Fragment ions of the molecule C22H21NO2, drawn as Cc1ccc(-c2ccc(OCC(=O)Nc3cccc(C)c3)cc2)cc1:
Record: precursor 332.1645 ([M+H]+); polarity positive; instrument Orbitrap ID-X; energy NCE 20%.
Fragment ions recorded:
m/z 120.0807 = 999 C8H10N+, 197.0963 = 788 C14H13O+, 332.1645 = 341 C22H22NO2+, 184.0884 = 293 C13H12O+, 108.0806 = 252 C7H10N+, 169.1013 = 101 C13H13+, 132.0804 = 77 C9H10N+, 225.0913 = 75 C15H13O2+, 148.0757 = 67 C9H10NO+.
